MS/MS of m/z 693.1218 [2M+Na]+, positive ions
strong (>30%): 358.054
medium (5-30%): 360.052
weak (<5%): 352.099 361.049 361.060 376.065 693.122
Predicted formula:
C16H17NO3S2
MS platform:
Bruker timsTOF Pro 2
Collision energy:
20 eV
Collision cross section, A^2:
256.2
